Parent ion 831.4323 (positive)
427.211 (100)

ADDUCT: [2M+Na]+
NEUTRAL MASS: 404.2212
FORMULA: C24H28N4O2
RDBE: 13
INSTRUMENT: Bruker timsTOF Pro 2
COLLISION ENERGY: 20/40/60 eV combined
CCS: 286.1
